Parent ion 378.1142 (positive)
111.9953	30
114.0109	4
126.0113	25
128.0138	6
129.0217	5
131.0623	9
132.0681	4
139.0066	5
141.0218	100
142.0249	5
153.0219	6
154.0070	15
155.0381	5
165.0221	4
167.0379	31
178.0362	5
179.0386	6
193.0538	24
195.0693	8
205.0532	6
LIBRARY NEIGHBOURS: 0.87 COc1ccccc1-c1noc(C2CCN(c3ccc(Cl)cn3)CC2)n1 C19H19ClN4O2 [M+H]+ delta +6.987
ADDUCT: [M+H]+
FORMULA: C19H21Cl2N3O
SMILES: CCN(C(=O)C1CCN(c2ccc(Cl)cn2)CC1)c1ccccc1Cl
INSTRUMENT: Bruker timsTOF Pro 2
COLLISION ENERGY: 60 eV
CCS: 186.4
